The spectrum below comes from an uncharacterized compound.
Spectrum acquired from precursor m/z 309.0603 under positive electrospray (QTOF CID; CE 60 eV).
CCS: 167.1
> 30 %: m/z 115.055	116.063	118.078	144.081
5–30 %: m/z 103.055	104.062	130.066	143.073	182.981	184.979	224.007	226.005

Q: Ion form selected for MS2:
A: [M+H]+
Q: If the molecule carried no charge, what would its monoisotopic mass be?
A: 308.0524
Q: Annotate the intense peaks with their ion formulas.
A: 144.081 C10H10N+; 130.066 C9H8N+; 118.078 C9H10+; 116.063 C9H8+; 115.055 C9H7+
Q: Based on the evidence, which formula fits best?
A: C14H17BrN2O
Q: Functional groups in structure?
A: amide; tertiary amine; benzene ring; aryl bromide
Q: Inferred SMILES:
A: O=C(CN1CCc2cc(Br)ccc2C1)NC1CC1
